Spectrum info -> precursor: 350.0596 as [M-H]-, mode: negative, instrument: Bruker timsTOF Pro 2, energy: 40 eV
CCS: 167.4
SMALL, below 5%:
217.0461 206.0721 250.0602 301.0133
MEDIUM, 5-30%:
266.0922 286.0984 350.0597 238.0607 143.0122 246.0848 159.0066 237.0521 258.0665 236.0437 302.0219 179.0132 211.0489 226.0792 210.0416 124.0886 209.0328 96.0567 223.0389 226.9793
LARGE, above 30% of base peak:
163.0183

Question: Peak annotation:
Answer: 302.0219 C11H7F3N3O2S-; 301.0133 C11H6F3N3O2S-; 226.9793 C7H3F4O2S-; 163.0183 C7H3F4-; 124.0886 C6H10N3-; 96.0567 C4H6N3-
Question: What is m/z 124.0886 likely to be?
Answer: C6H10N3-
Question: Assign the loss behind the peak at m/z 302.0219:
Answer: C2H5F
Question: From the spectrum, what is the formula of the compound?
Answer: C13H13F4N3O2S
Question: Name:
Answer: N-(1-ethyl-4-methyl-1H-pyrazol-5-yl)-2-fluoro-4-(trifluoromethyl)benzene-1-sulfonamide
Question: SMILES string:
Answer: CCn1ncc(C)c1NS(=O)(=O)c1ccc(C(F)(F)F)cc1F
